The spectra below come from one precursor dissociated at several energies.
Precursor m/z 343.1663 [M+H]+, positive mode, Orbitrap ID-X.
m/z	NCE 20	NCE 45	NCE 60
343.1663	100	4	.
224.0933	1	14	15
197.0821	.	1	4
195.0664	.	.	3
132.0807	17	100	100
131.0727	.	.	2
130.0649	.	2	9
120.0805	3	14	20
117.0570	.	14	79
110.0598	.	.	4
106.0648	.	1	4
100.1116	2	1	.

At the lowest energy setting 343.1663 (C20H19N6+) is the base peak; at the highest, 132.0807 (C9H10N+) is.
{"fragments": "224.0933 C12H10N5+; 132.0807 C9H10N+; 120.0805 C8H10N+; 117.0570 C8H7N+", "formula": "C20H18N6", "smiles": "c1ccc(-n2ncc3c(N4CCC(c5ccccn5)C4)ncnc32)cc1"}
